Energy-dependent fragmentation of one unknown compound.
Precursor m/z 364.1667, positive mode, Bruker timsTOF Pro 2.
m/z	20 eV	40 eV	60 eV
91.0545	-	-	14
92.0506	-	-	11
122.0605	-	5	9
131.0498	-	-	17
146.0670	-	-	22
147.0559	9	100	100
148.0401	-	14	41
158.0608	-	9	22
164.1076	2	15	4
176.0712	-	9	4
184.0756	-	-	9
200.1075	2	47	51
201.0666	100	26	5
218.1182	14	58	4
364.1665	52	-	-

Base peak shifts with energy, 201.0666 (C11H9N2O2+) first, then 147.0559 (C8H7N2O+) at the top of the ramp.
Adduct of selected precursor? [M+H]+. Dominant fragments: 218.1182 C13H16NO2+; 201.0666 C11H9N2O2+; 200.1075 C13H14NO+; 164.1076 C10H14NO+; 158.0608 C10H8NO+; 148.0401 C8H6NO2+; 147.0559 C8H7N2O+; 131.0498 C9H7O+. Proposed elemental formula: C21H21N3O3. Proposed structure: CC1(C)Cc2cccc(NC(=O)CCn3cnc4ccccc4c3=O)c2O1. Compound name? N-(2,2-dimethyl-2,3-dihydro-1-benzofuran-7-yl)-3-(4-oxo-3,4-dihydroquinazolin-3-yl)propanamide.
